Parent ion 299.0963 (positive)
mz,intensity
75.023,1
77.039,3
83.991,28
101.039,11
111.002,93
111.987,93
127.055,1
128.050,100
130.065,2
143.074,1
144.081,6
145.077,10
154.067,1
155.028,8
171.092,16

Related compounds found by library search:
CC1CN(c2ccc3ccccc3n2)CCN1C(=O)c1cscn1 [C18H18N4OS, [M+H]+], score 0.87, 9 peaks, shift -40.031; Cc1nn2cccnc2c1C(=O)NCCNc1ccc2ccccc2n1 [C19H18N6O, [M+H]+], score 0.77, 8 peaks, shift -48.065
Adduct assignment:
[M+H]+
What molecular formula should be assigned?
C15H14N4OS
Identify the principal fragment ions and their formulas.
171.092 C11H11N2+, 128.050 C9H6N+, 111.987 C4H2NOS+, 111.002 C4H3N2S+, 83.991 C3H2NS+
What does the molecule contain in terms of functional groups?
amide; benzene ring; pyridine; thiazole
Translate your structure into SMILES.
C(CNc1ccc2ccccc2n1)NC(=O)c1cscn1
MS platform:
Bruker timsTOF Pro 2
CE:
60 eV
CCS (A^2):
165.9
